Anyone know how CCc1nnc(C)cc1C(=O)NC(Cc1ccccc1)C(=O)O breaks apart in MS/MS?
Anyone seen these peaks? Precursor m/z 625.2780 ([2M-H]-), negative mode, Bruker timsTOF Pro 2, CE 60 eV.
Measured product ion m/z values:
91.055 6 C7H7-
118.065 5 C8H8N-
121.077 100 C7H9N2-
149.087 2
151.088 2 C8H11N2O-
176.082 8 C9H10N3O-
177.092 13
266.132 3 C16H16N3O-
268.145 25 C16H18N3O-
312.136 8 C17H18N3O3-
